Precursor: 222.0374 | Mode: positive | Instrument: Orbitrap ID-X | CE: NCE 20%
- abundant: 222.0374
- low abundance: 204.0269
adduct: [M+H]+
formula: C8H6F3NO3
smiles: O=C(O)c1cccn(CC(F)(F)F)c1=O
